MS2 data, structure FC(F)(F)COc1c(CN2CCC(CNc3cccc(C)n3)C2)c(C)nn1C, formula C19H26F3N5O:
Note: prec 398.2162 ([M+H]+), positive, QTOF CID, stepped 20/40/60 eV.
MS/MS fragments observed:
95.0609:46 123.0557:140 124.0635:280 207.0744:999 398.2168:126
Ion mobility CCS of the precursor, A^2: 186.0
